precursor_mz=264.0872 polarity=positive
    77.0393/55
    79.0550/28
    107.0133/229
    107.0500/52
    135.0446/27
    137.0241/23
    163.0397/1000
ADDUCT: [M+H]+
CANDIDATE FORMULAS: C14H17NS2 (-1.2 ppm), C13H13NO5 (+2.1 ppm), C10H14FNO6 (-2.2 ppm), C14H9N5O (-3.0 ppm); 19 CHNOPSFCl formulas within 10 ppm
FORMULA: C13H13NO5
FRAGMENTS: 163.0397 C9H7O3+; 107.0133 C6H3O2+; 77.0393 C6H5+
SMILES: O=C(NC1(C(=O)O)CC1)c1cccc2c1OCCO2
INSTRUMENT: Bruker timsTOF Pro 2
COLLISION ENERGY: 20/40/60 eV combined
CCS: 155.8
